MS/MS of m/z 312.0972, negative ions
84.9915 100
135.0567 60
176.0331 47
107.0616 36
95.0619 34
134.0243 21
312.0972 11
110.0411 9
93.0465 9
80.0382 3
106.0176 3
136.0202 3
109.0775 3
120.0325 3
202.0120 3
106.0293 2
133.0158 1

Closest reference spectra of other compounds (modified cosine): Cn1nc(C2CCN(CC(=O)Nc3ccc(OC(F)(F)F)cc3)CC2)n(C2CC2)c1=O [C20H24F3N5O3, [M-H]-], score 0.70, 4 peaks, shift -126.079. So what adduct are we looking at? [M-H]-. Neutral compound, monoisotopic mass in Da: 313.1038. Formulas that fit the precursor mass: C9H12FN9O3 (-0.8 ppm), C9H20N3O7P (+1.9 ppm), C14H14F3N3O2 (+2.1 ppm), C14H20ClN3OS (+9.3 ppm), C12H13F6N3 (+9.9 ppm); 47 CHNOPSFCl formulas within 10 ppm. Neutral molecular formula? C14H14F3N3O2. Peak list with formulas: 176.0331 C7H5F3NO-, 135.0567 C7H7N2O-, 134.0243 C7H4NO2-, 107.0616 C6H7N2-, 106.0176 C5H2N2O-, 95.0619 C5H7N2-, 84.9915 CF3O-, 80.0382 C4H4N2-. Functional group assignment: amide, benzene ring, imidazole, trifluoromethyl. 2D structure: CCc1nccn1CC(=O)Nc1ccc(OC(F)(F)F)cc1. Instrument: Bruker timsTOF Pro 2. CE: 40 eV. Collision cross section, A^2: 170.1.
